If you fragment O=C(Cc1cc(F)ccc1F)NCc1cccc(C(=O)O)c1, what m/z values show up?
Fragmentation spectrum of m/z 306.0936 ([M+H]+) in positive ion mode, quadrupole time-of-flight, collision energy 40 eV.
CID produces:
Intense (over 30%) at m/z 135.0446 [C8H7O2+].
Moderate (5 to 30%) at m/z 217.0830, 127.0356 [C7H5F2+], 197.0760, 134.0604 [C8H8NO+], 106.0652 [C7H8N+], 107.0495 [C7H7O+], 77.0387 [C6H5+], 79.0540 [C6H7+], 196.0684, 288.0839 [C16H12F2NO2+], 202.0587.
Faint (up to 5%) at m/z 177.0694, 89.0385 [C7H5+], 91.0546 [C7H7+], 201.0513, 184.0681, 183.0608, 215.0668.
